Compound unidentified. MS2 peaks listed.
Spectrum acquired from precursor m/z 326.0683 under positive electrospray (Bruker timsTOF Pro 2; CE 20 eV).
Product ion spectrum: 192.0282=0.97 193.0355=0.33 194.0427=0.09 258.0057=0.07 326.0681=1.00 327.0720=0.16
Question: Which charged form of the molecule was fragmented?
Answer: [M+H]+
Question: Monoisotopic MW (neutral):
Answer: 325.0606
Question: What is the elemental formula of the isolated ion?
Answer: C15H17FNO2S2+
Question: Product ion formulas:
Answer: 258.0057 C10H9FNO2S2+, 192.0282 C10H7FNS+
Question: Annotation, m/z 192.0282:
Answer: C10H7FNS+
Question: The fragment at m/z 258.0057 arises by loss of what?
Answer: C5H8
Question: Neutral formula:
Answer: C15H16FNO2S2
Question: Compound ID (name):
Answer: 4-[(cyclopentanesulfonyl)methyl]-2-(2-fluorophenyl)-1,3-thiazole
Question: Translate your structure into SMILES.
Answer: O=S(=O)(Cc1csc(-c2ccccc2F)n1)C1CCCC1
